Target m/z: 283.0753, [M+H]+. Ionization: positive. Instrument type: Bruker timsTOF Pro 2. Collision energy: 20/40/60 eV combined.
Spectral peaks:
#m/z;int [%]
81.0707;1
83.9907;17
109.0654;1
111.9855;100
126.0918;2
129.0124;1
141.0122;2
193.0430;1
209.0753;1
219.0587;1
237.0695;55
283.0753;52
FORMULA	C12H14N2O4S
SMILES	n1cscc1C(=O)N1CC2COCCC2(C(=O)O)C1
